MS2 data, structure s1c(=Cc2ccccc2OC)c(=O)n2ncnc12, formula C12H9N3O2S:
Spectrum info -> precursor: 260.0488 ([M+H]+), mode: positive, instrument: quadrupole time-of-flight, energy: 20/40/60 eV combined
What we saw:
5–30 % | 260.048	205.046	191.022	164.026	163.008	149.004	132.047	131.050	121.010	119.072	103.043	91.056	77.039
> 30 % | 232.053
Collision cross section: 155.8
